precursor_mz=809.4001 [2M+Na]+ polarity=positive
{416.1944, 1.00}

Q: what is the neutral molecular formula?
C23H27N3O3
Annotated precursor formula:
C46H54N6NaO6+
For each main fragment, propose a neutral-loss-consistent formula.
416.1944 C23H27N3NaO3+
Which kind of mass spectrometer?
Bruker timsTOF Pro 2
Energy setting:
40 eV
CCS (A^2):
286.2
